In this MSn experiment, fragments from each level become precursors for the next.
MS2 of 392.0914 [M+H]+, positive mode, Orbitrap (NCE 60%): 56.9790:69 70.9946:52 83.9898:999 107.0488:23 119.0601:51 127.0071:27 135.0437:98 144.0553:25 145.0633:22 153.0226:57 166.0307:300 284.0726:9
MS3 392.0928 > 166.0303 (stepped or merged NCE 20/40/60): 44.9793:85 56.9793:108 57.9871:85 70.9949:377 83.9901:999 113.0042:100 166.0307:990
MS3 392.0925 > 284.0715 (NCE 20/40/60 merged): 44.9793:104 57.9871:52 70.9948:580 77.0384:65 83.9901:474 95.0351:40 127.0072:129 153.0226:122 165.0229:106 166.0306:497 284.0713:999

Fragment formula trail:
C18H14N7O2S+ -(C12H8N3O2)-> C6H6N4S+
C18H14N7O2S+ -(C6H4O2)-> C12H10N7S+
- Determine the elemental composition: C18H13N7O2S
- Proposed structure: c1ccc2c(c1)OCC(c1nn3c(Cn4nnc5ccccc54)nnc3s1)O2
